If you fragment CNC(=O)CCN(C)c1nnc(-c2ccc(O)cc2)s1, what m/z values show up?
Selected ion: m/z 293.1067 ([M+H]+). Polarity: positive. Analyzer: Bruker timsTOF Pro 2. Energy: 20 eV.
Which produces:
Abundant (above 30% of base peak): 262.065
Less abundant (5-30%): 86.061 208.054 220.055
Low abundance (below 5%): 234.059 293.108
